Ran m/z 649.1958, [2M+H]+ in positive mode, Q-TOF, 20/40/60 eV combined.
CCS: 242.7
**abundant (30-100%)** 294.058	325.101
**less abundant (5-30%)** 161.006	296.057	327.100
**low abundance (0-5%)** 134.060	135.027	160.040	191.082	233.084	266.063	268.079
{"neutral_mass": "324.0932", "precursor_ion": "C36H33N4O4S2+", "fragments": "325.101 C18H17N2O2S+, 294.058 C17H12NO2S+, 191.082 C10H11N2O2+, 161.006 C9H5OS+", "formula": "C18H16N2O2S", "rdbe": "12", "groups": "amide; benzene ring; thiophene", "smiles": "CNC(=O)c1ccc(C)c(NC(=O)c2csc3ccccc23)c1"}
